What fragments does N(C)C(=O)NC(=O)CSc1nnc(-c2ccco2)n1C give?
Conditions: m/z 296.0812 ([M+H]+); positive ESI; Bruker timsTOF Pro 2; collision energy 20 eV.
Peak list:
large | 265.0396 [C10H9N4O3S+]
medium | 222.0333 [C9H8N3O2S+] 266.0376
small | 239.0619 [C9H11N4O2S+] 180.0210 [C7H6N3OS+] 115.0511 [C4H7N2O2+] 108.0434
